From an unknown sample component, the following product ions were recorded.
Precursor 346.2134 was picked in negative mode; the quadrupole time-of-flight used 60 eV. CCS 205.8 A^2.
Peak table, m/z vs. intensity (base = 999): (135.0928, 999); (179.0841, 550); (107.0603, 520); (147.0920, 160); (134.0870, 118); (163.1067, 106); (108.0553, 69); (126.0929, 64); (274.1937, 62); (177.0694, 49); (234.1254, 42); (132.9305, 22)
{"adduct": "[M-H]-", "fragments": "179.0841 C9H11N2O2-, 135.0928 C8H11N2-, 107.0603 C6H7N2-", "formula": "C19H29N3O3", "smiles": "CCOC(=O)c1[nH]c(C2CCN(C(=O)C(C)(C)C3CC3)CC2)nc1C"}
